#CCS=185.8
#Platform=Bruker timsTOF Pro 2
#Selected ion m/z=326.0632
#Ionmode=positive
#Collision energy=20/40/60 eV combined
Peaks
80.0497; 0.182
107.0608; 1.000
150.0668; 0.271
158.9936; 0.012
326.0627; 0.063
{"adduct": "[M+H]+", "fragments": "150.0668 C7H8N3O+, 107.0608 C6H7N2+", "formula": "C13H15N3O3S2", "rdbe": "8", "groups": "aniline nitrogen, sulfonamide, urea, benzene ring, thiophene", "smiles": "CCc1ccc(S(=O)(=O)Nc2ccc(NC(N)=O)cc2)s1"}
